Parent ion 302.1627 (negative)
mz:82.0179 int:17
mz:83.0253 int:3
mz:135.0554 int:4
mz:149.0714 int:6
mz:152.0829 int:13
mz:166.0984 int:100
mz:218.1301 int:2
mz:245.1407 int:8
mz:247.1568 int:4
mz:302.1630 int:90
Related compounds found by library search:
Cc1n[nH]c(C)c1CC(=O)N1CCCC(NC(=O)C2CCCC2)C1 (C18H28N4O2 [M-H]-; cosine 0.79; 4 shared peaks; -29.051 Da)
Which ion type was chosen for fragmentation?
[M-H]-
Formula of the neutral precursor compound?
C15H21N5O2
What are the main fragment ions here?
166.0984 C8H12N3O-; 152.0829 C7H10N3O-; 149.0714 C8H9N2O-; 135.0554 C7H7N2O-
Rings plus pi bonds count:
8
Structure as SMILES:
Cc1c(CC(=O)NC2CCCC2Oc2cn[nH]c2)cnn1C
Instrument:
Bruker timsTOF Pro 2
Which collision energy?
20 eV
Collision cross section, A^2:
170.4
